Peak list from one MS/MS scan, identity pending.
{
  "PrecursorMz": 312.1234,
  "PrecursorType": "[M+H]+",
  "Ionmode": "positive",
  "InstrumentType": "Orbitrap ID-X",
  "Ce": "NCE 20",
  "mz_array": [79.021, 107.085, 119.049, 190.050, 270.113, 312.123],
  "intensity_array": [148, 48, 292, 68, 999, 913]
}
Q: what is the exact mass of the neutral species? 311.1158. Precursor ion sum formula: C18H18NO4+. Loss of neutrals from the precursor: C2H2O (ketene) to 270.113. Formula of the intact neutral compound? C18H17NO4. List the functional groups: ester; imide; benzene ring. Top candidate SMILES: CC(=O)Oc1ccc(N2C(=O)C3C4C=CC(CC4)C3C2=O)cc1.
